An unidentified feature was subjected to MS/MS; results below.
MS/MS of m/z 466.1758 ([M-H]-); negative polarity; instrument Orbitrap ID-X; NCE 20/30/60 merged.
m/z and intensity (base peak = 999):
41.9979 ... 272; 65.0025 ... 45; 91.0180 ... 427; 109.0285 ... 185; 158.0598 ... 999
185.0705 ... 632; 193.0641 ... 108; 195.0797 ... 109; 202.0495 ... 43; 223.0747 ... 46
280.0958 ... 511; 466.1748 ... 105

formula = C28H25N3O4
smiles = CN1C(=O)c2ccccc2C(C(=O)NCCc2c[nH]c3ccccc23)C1c1ccc2c(c1)OCO2
